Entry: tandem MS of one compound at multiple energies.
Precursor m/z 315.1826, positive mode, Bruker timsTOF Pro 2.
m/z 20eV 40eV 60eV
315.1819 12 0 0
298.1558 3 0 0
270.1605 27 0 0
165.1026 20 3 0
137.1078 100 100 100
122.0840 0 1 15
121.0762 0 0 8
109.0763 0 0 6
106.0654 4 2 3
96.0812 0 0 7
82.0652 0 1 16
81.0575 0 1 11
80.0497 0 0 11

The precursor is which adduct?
[M+H]+
MS2 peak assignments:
270.1605 C16H20N3O+, 165.1026 C9H13N2O+, 137.1078 C8H13N2+, 122.0840 C7H10N2+, 80.0497 C5H6N+
Determine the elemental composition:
C17H22N4O2
In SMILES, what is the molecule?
Cn1nc(C)c(C(C)C(=O)NC(C(N)=O)c2ccccc2)c1C
